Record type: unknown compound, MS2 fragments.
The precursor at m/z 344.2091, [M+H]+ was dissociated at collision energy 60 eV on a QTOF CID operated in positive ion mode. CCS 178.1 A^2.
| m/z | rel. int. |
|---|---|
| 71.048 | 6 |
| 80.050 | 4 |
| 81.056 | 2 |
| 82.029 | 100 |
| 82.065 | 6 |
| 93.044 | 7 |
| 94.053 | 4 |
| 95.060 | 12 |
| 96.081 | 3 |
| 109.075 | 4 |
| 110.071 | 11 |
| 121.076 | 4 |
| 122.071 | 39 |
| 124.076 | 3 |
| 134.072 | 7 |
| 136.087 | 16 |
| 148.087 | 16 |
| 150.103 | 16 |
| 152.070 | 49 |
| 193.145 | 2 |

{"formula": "C18H25N5O2", "smiles": "Cc1ccc(N2CCCN(C(=O)c3c(C)noc3C(C)C)CC2)nn1"}
